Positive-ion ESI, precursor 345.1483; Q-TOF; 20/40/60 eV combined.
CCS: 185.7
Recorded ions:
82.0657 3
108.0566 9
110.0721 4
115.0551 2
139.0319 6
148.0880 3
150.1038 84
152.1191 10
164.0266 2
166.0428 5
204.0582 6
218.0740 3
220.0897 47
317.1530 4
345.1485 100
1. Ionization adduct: [M+H]+
2. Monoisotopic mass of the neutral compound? 344.1404
3. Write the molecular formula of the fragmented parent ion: C18H22ClN4O+
4. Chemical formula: C18H21ClN4O
5. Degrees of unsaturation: 10
6. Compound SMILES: Cn1cc(N2CCCC(N3CCc4ccc(Cl)cc4C3)C2=O)cn1
